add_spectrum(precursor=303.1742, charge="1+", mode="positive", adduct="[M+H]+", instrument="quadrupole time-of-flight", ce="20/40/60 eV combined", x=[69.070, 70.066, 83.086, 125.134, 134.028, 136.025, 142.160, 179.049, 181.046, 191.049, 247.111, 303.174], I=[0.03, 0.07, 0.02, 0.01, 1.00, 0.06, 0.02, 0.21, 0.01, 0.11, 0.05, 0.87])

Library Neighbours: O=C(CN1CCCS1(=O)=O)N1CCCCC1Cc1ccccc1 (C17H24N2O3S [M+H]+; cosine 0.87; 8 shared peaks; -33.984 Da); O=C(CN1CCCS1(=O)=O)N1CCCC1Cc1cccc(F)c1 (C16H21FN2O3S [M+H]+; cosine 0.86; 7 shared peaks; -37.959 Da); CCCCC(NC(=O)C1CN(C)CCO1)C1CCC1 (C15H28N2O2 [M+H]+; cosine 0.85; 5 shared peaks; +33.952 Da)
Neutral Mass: 302.1664
Formula: C14H26N2O3S
Fragments: 247.111 C10H19N2O3S+, 134.028 C4H8NO2S+, 70.066 C4H8N+
Rdbe: 3
Name: 2-{2-[2-(2,2-dimethylpropyl)pyrrolidin-1-yl]-2-oxoethyl}-1lambda6,2-thiazolidine-1,1-dione
Smiles: O=C(CN1CCCS1(=O)=O)N1CCCC1CC(C)(C)C
